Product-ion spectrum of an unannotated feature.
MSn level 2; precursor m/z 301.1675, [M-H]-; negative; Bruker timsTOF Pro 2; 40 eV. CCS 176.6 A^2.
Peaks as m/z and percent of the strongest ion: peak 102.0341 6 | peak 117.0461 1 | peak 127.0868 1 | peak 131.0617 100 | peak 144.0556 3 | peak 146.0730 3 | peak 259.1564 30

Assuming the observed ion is [M-H]-, M is 301.1675 + 1.0073 = 302.1748 Da.
The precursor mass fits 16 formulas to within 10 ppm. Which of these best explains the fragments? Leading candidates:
C9H22N10S -0.6 ppm, 98%
C16H22N4O2 +1.7 ppm, 100%
C14H27N2O3P -3.8 ppm, 26%
C9H19FN10O +6.8 ppm, 98%
C14H21F3N4 +9.7 ppm, 97%
Going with C16H22N4O2 here - most fragments fit it, +1.7 ppm off, RDBE 8.
Subformula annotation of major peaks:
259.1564 C14H19N4O-, loss of ketene (C2H2O)
146.0730 C8H8N3-, loss of C8H13NO2
131.0617 C8H7N2-, loss of C8H14N2O2
102.0341 C7H4N-, loss of C9H17N3O2
Rough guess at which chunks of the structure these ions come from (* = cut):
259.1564 *NC(C(=O)NCc1nc2ccccc2n1C)C(C)C
146.0730 *NCc1nc2ccccc2n1*
131.0617 *c1nc2ccccc2n1C
The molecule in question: 2-acetamido-3-methyl-N-[(1-methyl-1H-1,3-benzodiazol-2-yl)methyl]butanamide (C16H22N4O2), SMILES CC(=O)NC(C(=O)NCc1nc2ccccc2n1C)C(C)C.
